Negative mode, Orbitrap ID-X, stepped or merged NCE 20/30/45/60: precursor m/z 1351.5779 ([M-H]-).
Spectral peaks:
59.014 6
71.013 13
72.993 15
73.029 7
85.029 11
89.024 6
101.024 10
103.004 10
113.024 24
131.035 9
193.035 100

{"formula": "C62H96O32", "fragments": "193.035 C6H9O7-; 113.024 C5H5O3-; 72.993 C2HO3-", "diagnostic_ions": "113.024 = hexuronic-acid or hexose ring fragment; 59.014 = acetate or sugar cross-ring ion", "groups": "carboxylic acid, ester, alcohol, glycoside", "smiles": "CC(=O)OC1C(C)OC(OC(=O)C23CCC4(C)C(=CCC5C6(C)CC(O)C(OC7OC(C(=O)O)C(O)C(O)C7O)C(C)(C(=O)O)C6CCC54C)C2CC(C)(C)CC3O)C(OC2OC(C)C(O)C(OC3OC(CO)C(O)C(O)C3O)C2O)C1OC1OC(CO)C(O)C(O)C1O"}
